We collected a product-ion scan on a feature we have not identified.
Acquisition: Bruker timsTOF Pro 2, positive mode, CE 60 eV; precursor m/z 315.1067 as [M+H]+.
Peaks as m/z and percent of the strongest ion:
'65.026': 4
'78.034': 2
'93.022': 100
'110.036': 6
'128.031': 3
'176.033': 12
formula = C13H13F3N4O2
groups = amide, pyridine, pyrazole, trifluoromethyl
smiles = CCn1cc(NC(=O)c2cccc(OCC(F)(F)F)n2)cn1
